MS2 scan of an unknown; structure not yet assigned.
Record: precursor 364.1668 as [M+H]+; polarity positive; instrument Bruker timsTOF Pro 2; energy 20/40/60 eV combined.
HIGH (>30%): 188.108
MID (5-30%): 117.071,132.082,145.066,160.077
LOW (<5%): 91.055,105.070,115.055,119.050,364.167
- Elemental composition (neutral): C21H21N3O3
- Annotated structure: COc1ccc(-c2noc(CN3CCC4(C3)OCc3ccccc34)n2)cc1
